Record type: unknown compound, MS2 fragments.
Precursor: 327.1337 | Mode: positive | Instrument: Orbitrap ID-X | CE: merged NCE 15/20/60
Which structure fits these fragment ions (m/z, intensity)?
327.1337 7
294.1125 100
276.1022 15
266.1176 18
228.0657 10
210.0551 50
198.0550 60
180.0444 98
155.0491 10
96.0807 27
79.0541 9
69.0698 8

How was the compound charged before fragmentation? [M+H]+. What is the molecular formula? C18H18N2O4. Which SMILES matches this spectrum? C(CCCCN1C(=O)c2cccc3cccc(c23)C1=O)C(=O)NO. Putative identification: scriptaid.
